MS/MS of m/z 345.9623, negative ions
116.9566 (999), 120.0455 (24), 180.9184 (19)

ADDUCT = [M-H]-
FORMULA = C12H10ClNO5S2
FRAGMENTS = 116.9566 C4H2ClS-
SMILES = O=C(O)C(NS(=O)(=O)c1sccc1Cl)c1ccc(O)cc1
INSTRUMENT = Bruker timsTOF Pro 2
COLLISION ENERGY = 40 eV
CCS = 166.3
